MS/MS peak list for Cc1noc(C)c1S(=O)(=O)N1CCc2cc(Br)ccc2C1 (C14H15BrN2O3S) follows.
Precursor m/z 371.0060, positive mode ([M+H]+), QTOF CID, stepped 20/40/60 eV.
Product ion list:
strong (>30%): 209.992 371.007
medium (5-30%): 116.062 130.066 207.971 129.055 212.004 183.984 115.055 162.024 182.980
CCS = 172.3
